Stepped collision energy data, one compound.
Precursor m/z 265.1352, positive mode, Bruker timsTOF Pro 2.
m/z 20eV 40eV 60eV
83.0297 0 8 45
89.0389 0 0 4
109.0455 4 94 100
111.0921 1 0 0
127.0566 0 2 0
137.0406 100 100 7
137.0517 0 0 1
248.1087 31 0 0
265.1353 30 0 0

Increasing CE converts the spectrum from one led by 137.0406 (C8H6FO+) to one led by 109.0455 (C7H6F+).
- Precursor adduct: [M+H]+
- Assigned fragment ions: 248.1087 C14H15FNO2+; 137.0406 C8H6FO+; 109.0455 C7H6F+
- What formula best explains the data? C14H17FN2O2
- Predicted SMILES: Cc1cc(F)cc(C(=O)N2CC(C)C(C(N)=O)C2)c1
